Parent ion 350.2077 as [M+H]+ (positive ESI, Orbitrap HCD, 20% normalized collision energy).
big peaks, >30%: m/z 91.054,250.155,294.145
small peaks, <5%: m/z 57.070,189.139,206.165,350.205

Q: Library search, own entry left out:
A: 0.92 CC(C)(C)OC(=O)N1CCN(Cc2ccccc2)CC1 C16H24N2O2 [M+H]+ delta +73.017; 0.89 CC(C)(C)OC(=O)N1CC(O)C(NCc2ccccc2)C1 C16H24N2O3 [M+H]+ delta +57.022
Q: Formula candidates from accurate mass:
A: C18H27N3O4 (+0.8 ppm), C11H27N9O2S (-1.2 ppm), C16H29F2N3OS (+1.4 ppm), C16H32NO5P (-4.0 ppm), C19H28FN3S (+4.7 ppm); 15 CHNOPSFCl formulas within 5 ppm
Q: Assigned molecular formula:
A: C18H27N3O4
Q: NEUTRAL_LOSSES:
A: C4H8 (butene) to 294.145, C5H8O2 (a Boc group, as isobutene + CO2) to 250.155
Q: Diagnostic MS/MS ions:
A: 91.054 = benzyl/tropylium
Q: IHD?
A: 7
Q: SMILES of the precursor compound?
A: CC(C)(C)OC(=O)N1CCC(NC(=O)OCc2ccccc2)C(N)C1
